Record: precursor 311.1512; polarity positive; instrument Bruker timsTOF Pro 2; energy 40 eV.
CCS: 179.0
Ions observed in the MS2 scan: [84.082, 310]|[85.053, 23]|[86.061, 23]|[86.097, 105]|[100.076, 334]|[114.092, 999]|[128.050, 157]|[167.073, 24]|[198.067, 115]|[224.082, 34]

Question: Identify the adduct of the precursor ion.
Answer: [M+H]+
Question: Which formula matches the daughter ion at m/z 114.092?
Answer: C6H12NO+
Question: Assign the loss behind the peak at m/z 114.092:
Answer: C11H7N3O
Question: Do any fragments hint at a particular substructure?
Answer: 100.076 = methylene-morpholinium
Question: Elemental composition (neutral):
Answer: C17H18N4O2
Question: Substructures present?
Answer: tertiary amine; benzene ring; pyridine; morpholine
Question: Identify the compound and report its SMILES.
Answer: CCN1CCOC(c2nnc(-c3ccc4ccccc4n3)o2)C1
